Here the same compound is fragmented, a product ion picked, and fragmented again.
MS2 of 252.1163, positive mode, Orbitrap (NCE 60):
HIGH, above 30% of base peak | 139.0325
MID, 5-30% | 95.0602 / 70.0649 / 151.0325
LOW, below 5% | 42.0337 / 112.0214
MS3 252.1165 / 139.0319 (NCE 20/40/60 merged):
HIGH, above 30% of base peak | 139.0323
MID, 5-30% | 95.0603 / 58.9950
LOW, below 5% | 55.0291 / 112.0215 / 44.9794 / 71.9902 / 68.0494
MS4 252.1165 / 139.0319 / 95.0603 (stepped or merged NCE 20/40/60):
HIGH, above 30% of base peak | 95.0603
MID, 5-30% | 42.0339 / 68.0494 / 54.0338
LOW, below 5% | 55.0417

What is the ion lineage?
C12H18N3OS+, minus C6H11NO gives C6H7N2S+, minus CS gives C5H7N2+
Which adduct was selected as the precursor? [M+H]+. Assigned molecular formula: C12H17N3OS. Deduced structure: Cc1nc2sccn2c1CNC1CCOCC1.
